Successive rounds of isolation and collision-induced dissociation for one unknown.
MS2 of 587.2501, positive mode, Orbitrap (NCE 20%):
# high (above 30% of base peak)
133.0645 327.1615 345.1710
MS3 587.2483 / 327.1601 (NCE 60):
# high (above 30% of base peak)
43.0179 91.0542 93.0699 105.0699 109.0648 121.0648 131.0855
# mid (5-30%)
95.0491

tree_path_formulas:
C31H39O11+, minus C11H16O7 gives C20H23O4+
Adduct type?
[M+H]+
Elemental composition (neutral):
C31H38O11
Name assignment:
Baccatin III
Elucidated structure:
CC1(C)C2=C(C)C(O)CC1(O)C(OC(=O)c1ccccc1)C1C3(OC(C)=O)COC3CC(O)C1(C)C(=O)C2OC(C)=O
Family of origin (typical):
Taxaceae
